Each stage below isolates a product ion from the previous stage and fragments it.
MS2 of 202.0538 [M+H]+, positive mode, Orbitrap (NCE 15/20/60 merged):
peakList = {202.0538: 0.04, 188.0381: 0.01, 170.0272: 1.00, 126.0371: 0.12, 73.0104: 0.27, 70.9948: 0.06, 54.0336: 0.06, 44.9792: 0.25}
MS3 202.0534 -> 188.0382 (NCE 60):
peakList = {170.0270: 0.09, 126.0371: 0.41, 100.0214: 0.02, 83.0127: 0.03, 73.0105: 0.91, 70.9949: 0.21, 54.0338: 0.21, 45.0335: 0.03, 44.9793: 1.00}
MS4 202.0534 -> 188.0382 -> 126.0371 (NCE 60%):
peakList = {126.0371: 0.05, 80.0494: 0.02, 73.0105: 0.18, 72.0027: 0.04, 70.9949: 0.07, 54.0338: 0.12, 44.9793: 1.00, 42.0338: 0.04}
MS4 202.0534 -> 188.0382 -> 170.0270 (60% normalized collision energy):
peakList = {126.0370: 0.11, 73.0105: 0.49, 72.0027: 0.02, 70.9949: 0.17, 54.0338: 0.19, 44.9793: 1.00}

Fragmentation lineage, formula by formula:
C8H12NO3S+ -(CH2)-> C7H10NO3S+ -(CH2O3)-> C6H8NS+
C8H12NO3S+ -(CH2)-> C7H10NO3S+ -(H2O)-> C7H8NO2S+
- What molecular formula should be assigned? C8H11NO3S
- SMILES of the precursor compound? COC(C)c1nc(C)c(C(=O)O)s1
